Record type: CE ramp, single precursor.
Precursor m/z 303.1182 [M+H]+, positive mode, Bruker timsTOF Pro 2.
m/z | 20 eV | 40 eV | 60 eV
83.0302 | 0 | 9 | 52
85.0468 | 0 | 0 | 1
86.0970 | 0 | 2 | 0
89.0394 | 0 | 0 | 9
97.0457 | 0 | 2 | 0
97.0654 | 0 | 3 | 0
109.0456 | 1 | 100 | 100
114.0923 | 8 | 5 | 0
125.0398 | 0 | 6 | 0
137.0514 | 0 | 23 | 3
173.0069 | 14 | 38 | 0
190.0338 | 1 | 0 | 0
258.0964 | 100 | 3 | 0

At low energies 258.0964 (C12H17FNO2S+) dominates the spectrum; 109.0456 (C7H6F+) does so at high energies.
{"fragments": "258.0964 C12H17FNO2S+, 173.0069 C7H6FO2S+, 109.0456 C7H6F+", "formula": "C13H19FN2O3S", "smiles": "CCC(CC)(NS(=O)(=O)c1c(C)cccc1F)C(N)=O"}
